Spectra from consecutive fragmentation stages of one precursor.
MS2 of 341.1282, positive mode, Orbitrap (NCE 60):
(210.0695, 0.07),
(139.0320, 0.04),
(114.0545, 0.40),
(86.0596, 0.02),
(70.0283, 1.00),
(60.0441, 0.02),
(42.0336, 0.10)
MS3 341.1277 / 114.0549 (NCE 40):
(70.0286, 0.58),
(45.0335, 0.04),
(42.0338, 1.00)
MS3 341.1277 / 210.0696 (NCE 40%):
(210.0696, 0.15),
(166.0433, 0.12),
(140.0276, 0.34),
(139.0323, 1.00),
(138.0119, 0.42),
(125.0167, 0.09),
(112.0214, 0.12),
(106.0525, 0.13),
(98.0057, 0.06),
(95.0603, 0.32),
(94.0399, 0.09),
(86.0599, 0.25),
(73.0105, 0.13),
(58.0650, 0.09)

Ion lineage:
C14H21N4O4S+, minus C9H13N3O2S gives C5H8NO2+
C14H21N4O4S+, minus C5H9NO3 gives C9H12N3OS+
Adduct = [M+H]+
Formula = C14H20N4O4S
Smiles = Cc1cnc(N(C(=O)N2CCOCC2)C(=O)N2CCOCC2)s1
